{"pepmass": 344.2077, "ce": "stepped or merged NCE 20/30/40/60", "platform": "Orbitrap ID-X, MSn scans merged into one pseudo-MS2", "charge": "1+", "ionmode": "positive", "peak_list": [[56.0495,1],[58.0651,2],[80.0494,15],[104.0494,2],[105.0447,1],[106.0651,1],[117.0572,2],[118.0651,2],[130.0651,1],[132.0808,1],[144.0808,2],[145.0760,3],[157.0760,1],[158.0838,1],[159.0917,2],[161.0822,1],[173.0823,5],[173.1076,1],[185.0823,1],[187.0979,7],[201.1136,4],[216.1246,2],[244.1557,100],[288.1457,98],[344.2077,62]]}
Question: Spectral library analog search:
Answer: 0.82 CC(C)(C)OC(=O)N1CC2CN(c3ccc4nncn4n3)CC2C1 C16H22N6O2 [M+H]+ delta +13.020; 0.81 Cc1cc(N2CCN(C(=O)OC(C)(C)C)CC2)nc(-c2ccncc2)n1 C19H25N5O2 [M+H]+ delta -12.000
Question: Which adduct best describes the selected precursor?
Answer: [M+H]+
Question: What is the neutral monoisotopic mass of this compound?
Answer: 343.2008
Question: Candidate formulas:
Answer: C18H25N5O2 (-1.2 ppm), C10H27ClFN9O (-2.0 ppm), C12H31Cl2N7 (-4.0 ppm), C15H26FN5O3 (-4.5 ppm); 15 CHNOPSFCl formulas within 5 ppm
Question: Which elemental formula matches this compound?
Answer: C18H25N5O2
Question: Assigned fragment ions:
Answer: 288.1457 C14H18N5O2+; 244.1557 C13H18N5+; 201.1136 C11H13N4+; 187.0979 C10H11N4+; 173.0823 C9H9N4+; 80.0494 C5H6N+
Question: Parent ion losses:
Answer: C4H8 (butene) to 288.1457, C5H8O2 (a Boc group, as isobutene + CO2) to 244.1557
Question: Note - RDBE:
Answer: 9
Question: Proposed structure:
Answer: c1cnccc1-c1cc(N2CCCN(C(=O)OC(C)(C)C)CC2)n[nH]1
